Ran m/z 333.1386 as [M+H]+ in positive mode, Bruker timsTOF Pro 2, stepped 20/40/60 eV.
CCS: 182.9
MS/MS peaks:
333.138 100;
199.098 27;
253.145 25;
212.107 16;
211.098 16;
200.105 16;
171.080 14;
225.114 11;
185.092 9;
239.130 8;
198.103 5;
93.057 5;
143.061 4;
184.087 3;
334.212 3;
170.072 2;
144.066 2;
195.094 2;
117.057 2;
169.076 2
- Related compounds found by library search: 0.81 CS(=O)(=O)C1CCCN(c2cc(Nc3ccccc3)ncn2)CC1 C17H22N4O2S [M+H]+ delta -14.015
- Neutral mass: 332.1307
- Which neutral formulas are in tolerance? C16H20N4O2S (+1.9 ppm), C11H15F3N8O (-2.3 ppm), C8H25ClN8S2 (-5.7 ppm); 65 CHNOPSFCl formulas within 10 ppm
- Neutral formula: C16H20N4O2S
- Which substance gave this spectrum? 6-[3-(methanesulfonylmethyl)pyrrolidin-1-yl]-N-phenylpyrimidin-4-amine
- Annotated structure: CS(=O)(=O)CC1CCN(c2cc(Nc3ccccc3)ncn2)C1
